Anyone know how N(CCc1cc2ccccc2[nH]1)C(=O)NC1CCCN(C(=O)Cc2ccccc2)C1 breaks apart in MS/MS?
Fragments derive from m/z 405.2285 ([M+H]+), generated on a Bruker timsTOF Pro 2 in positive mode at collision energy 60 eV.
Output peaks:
strong (>30%): 84.0813 91.0547 144.0810
medium (5-30%): 117.0575 117.0704 127.0547 127.0869 132.0812 143.0734
weak (<5%): 115.0543 202.1228
CCS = 189.4
